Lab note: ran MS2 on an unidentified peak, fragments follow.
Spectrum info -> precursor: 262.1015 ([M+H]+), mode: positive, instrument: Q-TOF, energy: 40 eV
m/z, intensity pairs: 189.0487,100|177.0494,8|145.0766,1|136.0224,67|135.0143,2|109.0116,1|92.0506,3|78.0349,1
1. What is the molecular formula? C13H15N3OS
2. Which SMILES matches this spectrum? CC(=O)N(C)CCc1nc(-c2ccccn2)cs1
